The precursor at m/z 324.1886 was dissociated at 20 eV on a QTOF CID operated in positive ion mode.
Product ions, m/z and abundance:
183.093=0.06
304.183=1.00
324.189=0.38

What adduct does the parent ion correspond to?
[M+H]+
Assigned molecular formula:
C17H23F2N3O
Annotate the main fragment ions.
304.183 C17H23FN3O+; 183.093 C9H12FN2O+
Give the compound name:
2-[4-(difluoromethyl)-1-(2-methylpropyl)-1H-pyrazole-3-carbonyl]-2,3,3a,4,7,7a-hexahydro-1H-isoindole
Suggested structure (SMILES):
CC(C)Cn1cc(C(F)F)c(C(=O)N2CC3CC=CCC3C2)n1
